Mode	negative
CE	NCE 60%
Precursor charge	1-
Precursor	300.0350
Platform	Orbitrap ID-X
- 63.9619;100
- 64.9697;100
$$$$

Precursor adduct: [M-H]-. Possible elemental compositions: C7H11Cl2F2N7 (+0.6 ppm), C12H12FNO5S (+0.8 ppm), C7H13ClFN5O3S (+3.7 ppm); 26 CHNOPSFCl formulas within 5 ppm. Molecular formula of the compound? C12H12FNO5S. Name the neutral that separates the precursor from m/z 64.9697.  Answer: C12H10FNO3. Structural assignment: O=C(O)c1cc(F)cc(S(=O)(=O)N2CCOC3CC32)c1.
